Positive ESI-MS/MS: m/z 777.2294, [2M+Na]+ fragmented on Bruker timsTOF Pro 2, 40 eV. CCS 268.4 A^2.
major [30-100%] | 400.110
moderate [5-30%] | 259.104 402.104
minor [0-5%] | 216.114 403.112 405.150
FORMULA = C21H19N3O2S
PRECURSOR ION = C42H38N6NaO4S2+
SMILES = CC1CN(C(=O)c2cscn2)c2ccccc2N(Cc2ccccc2)C1=O
NAME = 1-benzyl-3-methyl-5-(1,3-thiazole-4-carbonyl)-2,3,4,5-tetrahydro-1H-1,5-benzodiazepin-2-one
